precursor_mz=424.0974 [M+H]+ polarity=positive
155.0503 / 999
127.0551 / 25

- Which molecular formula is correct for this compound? C21H17N3O5S
- Which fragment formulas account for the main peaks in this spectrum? 155.0503 C11H7O+
- What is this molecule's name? 5-amino-1-(4-methoxybenzenesulfonyl)-1H-pyrazol-3-yl naphthalene-2-carboxylate
- Assigned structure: COc1ccc(S(=O)(=O)n2nc(OC(=O)c3ccc4ccccc4c3)cc2N)cc1
- MS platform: Bruker timsTOF Pro 2
- Collision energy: 20 eV
- CCS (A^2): 200.3
